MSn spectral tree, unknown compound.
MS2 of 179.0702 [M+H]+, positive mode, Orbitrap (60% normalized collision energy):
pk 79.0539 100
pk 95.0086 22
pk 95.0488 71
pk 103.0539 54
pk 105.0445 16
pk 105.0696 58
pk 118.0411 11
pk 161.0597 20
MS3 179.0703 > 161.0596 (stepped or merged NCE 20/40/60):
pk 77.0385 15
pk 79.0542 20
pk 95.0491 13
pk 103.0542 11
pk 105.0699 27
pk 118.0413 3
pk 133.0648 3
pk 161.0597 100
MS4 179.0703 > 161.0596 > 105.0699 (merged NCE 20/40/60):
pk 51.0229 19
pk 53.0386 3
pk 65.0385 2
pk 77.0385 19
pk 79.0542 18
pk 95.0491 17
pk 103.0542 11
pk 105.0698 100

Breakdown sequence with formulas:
C10H11O3+ -(H2O)-> C10H9O2+ -(C2O2)-> C8H9+
1. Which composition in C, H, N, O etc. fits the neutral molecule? C10H10O3
2. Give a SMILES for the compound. c12cc(C)cc(C(=O)O)c1OCC2
